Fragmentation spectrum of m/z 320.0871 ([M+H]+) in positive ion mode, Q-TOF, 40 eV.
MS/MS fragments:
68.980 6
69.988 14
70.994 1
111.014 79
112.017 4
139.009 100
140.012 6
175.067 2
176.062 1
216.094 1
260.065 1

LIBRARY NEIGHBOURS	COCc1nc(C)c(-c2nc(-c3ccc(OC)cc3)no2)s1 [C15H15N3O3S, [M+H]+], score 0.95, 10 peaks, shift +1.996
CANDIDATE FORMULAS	C9H14ClN7O4 (+0.8 ppm), C15H14FN3O2S (+2.3 ppm), C8H11F2N9OS (+7.2 ppm), C9H15Cl2N9 (-9.2 ppm), C8H19FN3O5PS (+9.8 ppm); 67 CHNOPSFCl formulas within 10 ppm
FORMULA	C15H14FN3O2S
FRAGMENTS	111.014 C5H5NS+
SMILES	COCc1nc(C)c(-c2nc(-c3ccc(F)c(C)c3)no2)s1
